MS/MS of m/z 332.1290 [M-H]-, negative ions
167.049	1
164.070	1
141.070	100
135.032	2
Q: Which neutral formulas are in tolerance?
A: C19H21F2NS (0.0 ppm), C21H19NO3 (-0.7 ppm), C15H20N5O2P (+2.4 ppm), C8H18F3N7O4 (-2.9 ppm), C9H22F2N5O4P (-4.4 ppm); 28 CHNOPSFCl formulas within 5 ppm
Q: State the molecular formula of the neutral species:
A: C21H19NO3
Q: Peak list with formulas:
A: 141.070 C11H9-
Q: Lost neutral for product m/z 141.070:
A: C10H9NO3
Q: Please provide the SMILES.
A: CCOC(=O)c1ccc(NC(=O)Cc2ccc3ccccc3c2)cc1
Q: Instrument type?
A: Orbitrap ID-X
Q: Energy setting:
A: NCE 60%
